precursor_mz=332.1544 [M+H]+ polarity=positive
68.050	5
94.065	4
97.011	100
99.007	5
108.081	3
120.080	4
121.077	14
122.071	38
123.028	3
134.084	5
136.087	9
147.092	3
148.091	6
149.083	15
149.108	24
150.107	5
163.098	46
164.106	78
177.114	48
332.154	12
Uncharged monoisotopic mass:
331.1467
Neutral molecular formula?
C16H21N5OS
Major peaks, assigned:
177.114 C9H13N4+; 163.098 C8H11N4+; 149.083 C7H9N4+; 122.071 C6H8N3+; 97.011 C5H5S+
What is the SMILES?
O=C(CN1CCn2c(nnc2C2CC2)C1)N(C)Cc1ccsc1
Instrument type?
Bruker timsTOF Pro 2
Which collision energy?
40 eV
Collision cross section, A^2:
176.5
